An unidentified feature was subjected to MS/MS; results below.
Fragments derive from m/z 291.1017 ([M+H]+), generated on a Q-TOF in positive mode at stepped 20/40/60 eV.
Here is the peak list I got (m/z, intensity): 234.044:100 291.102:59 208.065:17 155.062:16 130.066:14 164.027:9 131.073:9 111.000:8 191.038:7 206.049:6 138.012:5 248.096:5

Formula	C14H15ClN4O
Smiles	C=CCNC(=O)Nc1nn(-c2ccc(Cl)cc2)cc1C
